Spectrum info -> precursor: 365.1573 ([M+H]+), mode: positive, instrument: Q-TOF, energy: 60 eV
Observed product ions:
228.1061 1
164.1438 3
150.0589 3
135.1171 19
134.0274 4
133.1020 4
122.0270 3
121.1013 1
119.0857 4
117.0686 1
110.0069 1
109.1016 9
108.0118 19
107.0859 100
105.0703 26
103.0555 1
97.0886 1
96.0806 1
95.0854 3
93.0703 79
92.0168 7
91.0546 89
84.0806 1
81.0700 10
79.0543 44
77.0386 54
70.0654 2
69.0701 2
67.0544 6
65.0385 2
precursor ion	C15H29N2O4S2+
formula	C15H28N2O4S2
groups	sulfonamide
smiles	CN(C)S(=O)(=O)CCCN1C2CC3CCC2(CS1(=O)=O)C3(C)C
